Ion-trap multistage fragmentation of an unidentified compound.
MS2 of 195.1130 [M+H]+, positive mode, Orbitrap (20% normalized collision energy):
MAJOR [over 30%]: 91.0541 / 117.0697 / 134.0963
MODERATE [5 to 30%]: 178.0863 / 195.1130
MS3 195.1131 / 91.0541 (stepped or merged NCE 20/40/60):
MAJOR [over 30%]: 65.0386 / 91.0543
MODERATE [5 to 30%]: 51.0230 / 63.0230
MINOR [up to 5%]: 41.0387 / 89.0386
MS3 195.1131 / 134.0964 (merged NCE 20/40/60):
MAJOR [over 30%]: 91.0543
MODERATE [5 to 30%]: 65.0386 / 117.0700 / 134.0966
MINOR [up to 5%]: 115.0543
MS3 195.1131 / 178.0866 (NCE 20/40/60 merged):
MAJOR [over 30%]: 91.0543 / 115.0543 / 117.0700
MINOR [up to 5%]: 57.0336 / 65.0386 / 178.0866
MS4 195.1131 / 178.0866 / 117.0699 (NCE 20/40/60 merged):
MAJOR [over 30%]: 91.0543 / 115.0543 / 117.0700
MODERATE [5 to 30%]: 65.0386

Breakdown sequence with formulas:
C10H15N2O2+, minus C3H8N2O2 gives C7H7+
C10H15N2O2+, minus CH3NO2 gives C9H12N+
C10H15N2O2+, minus H3N gives C10H12NO2+, minus CH3NO2 gives C9H9+
Question: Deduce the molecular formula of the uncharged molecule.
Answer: C10H14N2O2
Question: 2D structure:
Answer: NC(=O)OCC(N)Cc1ccccc1
Question: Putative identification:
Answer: Solriamfetol
